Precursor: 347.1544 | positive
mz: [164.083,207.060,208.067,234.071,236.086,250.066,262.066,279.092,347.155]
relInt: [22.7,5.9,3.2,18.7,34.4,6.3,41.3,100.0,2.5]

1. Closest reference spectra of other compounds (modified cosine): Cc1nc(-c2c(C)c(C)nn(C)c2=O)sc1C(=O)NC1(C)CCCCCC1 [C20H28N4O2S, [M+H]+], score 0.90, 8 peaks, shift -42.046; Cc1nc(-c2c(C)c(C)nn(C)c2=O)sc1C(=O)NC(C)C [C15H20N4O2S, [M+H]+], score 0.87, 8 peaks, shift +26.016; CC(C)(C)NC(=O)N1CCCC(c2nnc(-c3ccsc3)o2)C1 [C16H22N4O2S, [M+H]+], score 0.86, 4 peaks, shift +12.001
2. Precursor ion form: [M+H]+
3. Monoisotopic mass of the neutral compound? 346.1463
4. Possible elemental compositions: C17H19F5N2 (+0.8 ppm), C17H22N4O2S (+2.2 ppm), C13H27FO7S (+2.8 ppm), C20H24FO2P (-7.7 ppm), C9H21ClF2N8O2 (+7.9 ppm); 68 CHNOPSFCl formulas within 10 ppm
5. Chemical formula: C17H22N4O2S
6. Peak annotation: 279.092 C12H15N4O2S+; 262.066 C12H12N3O2S+; 236.086 C11H14N3OS+
7. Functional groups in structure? amide, thiazole
8. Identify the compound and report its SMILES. Cc1nc(-c2c(C)c(C)nn(C)c2=O)sc1C(=O)NC(C)C1CC1
9. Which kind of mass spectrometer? Bruker timsTOF Pro 2
10. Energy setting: 40 eV
11. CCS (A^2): 186.2
